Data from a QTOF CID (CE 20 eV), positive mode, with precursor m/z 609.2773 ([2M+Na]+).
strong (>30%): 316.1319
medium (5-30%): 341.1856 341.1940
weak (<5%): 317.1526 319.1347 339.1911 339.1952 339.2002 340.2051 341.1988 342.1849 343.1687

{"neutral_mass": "293.1427", "formula": "C16H20FNO3", "precursor_ion": "C32H40F2N2NaO6+", "fragments": "316.1319 C16H20FNNaO3+"}
